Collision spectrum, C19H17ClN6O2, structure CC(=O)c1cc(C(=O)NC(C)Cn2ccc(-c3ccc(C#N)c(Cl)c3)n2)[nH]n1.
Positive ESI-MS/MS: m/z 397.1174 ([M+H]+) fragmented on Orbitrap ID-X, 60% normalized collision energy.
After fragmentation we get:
43.018 (61), 58.065 (138), 59.049 (89), 118.040 (24), 136.050 (999), 155.045 (310), 194.092 (115)
